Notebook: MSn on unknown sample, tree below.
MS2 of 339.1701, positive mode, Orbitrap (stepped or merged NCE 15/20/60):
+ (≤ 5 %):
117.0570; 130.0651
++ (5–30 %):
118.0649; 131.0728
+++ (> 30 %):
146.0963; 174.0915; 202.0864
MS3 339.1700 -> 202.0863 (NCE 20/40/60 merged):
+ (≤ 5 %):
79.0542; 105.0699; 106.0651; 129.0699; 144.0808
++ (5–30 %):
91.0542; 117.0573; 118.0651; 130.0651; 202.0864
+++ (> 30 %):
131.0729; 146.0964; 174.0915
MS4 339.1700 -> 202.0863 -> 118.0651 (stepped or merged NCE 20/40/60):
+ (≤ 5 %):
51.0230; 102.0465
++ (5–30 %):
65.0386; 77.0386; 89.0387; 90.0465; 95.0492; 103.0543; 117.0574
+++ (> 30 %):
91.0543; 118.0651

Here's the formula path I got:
C20H23N2O3+ -(C8H11NO)-> C12H12NO2+ -(C4H4O2)-> C8H8N+
Adduct: [M+H]+
Formula: C20H22N2O3
Smiles: c1ccccc1OCCNC(=O)CN1C(=O)CCCc2ccccc21
